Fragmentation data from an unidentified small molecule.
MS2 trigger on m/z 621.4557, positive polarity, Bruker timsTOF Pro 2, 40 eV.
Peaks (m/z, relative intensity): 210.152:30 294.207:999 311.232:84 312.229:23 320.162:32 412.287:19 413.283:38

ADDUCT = [2M+H]+
FORMULA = C17H30N2O3
SMILES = NC1CC2CCCC(C1)C2NC(=O)CCOC1CCOCC1
